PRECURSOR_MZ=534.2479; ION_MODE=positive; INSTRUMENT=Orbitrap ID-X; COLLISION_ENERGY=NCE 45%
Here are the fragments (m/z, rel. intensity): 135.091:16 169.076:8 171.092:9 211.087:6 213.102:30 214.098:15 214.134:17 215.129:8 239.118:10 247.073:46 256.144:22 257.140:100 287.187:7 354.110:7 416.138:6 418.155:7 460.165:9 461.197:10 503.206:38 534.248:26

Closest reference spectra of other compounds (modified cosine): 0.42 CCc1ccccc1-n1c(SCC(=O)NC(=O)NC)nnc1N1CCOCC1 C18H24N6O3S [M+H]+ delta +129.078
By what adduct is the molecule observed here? [M+H]+
Candidate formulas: C30H30F3N5O (+0.7 ppm), C21H45Cl2N5O2S2 (+2.7 ppm), C29H35ClF3N3O (-2.7 ppm), C20H45ClN5O3PS2 (+3.1 ppm), C29H34F3NO5 (+3.2 ppm); 137 CHNOPSFCl formulas within 5 ppm
Elemental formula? C30H30F3N5O
Fragment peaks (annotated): 503.206 C29H26F3N4O+, 257.140 C14H17N4O+, 213.102 C13H13N2O+
Resolved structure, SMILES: CNC(=O)CCc1cc(-c2ccc(-c3ccc(C(F)(F)F)cc3)cc2)nn1-c1ccc(N2CCNCC2)cc1
Name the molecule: ILK-IN-2
